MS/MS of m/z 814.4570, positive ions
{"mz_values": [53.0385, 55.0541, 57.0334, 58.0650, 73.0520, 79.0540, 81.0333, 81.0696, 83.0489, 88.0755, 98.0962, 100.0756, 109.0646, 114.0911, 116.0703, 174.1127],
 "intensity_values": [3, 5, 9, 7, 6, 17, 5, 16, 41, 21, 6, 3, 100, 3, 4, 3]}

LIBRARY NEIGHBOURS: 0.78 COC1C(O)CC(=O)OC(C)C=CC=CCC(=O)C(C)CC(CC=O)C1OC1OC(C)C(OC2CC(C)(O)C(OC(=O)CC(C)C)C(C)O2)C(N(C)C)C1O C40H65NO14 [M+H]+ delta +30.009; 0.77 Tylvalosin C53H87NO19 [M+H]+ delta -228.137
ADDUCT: [M+H]+
FORMULA: C41H67NO15
RDBE: 9
SMILES: COC1C(OC(=O)CC)CC(=O)OC(C)CC=CC=CC(O)C(C)CC(CC=O)C1OC1OC(C)C(OC2CC(C)(O)C(OC(=O)CC)C(C)O2)C(N(C)C)C1O
NAME: Midecamycin
MAIN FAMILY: Streptomycetaceae
INSTRUMENT: Orbitrap ID-X
COLLISION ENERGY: NCE 60%
